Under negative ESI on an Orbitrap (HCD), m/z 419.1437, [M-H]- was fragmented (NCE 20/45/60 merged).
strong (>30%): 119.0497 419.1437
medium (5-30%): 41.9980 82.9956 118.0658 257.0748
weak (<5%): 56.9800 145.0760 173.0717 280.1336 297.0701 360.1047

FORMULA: C24H24N2O3S
SMILES: COc1ccc(CCC(=O)Nc2ccc3c(c2)CN(C(=O)c2cccs2)CC3)cc1
